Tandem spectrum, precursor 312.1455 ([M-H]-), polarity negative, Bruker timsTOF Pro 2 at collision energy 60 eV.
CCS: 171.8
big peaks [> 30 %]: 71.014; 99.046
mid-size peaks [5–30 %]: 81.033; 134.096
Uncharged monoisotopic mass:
313.1525
Candidate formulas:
C15H23NO6 (+0.8 ppm), C12H24FNO7 (-2.9 ppm), C16H19N5O2 (-3.5 ppm); 24 CHNOPSFCl formulas within 10 ppm
Give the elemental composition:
C15H23NO6
Annotated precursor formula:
C15H22NO6-
Candidate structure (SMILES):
O=C(OC1CCOC1)N1CCCC(O)(C2(C(=O)O)CCC2)C1
